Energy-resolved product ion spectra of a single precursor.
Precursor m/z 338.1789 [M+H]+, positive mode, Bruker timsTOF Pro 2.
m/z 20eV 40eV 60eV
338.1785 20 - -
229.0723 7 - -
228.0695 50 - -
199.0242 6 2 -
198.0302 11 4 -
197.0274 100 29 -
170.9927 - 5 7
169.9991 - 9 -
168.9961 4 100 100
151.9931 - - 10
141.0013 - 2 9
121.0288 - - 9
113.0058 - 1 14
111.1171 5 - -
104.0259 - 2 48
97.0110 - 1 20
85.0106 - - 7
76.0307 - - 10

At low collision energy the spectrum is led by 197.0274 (C9H9O3S+); at high energy, 168.9961 (C7H5O3S+) takes over.
{"fragments": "228.0695 C10H14NO3S+; 197.0274 C9H9O3S+; 168.9961 C7H5O3S+; 113.0058 C5H5OS+; 104.0259 C7H4O+; 97.0110 C5H5S+", "formula": "C18H27NO3S", "name": "N-(1-cyclohexylethyl)-2-(ethanesulfonyl)-N-methylbenzamide", "smiles": "C1CCCCC1C(C)N(C)C(=O)c1ccccc1S(=O)(=O)CC"}
